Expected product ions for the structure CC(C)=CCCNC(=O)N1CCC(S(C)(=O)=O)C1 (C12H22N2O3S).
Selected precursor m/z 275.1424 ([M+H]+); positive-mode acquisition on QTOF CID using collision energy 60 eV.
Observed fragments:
> 30 %: 150.0588 [C5H12NO2S+]; 121.0329 [C4H9O2S+]; 84.0821 [C5H10N+]; 81.0019 [CH5O2S+]; 78.9861 [CH3O2S+]; 70.0664 [C4H8N+]. 5–30 %: 97.0507; 96.0426; 93.0576 [C6H7N+]; 78.0340 [C5H4N+]; 68.0515 [C4H6N+]. ≤ 5 %: 133.0324 [C5H9O2S+]; 99.0561 [C4H7N2O+]; 86.0619 [C4H8NO+]; 83.0851 [C6H11+]; 82.0663 [C5H8N+]; 79.0560; 67.0550 [C5H7+].
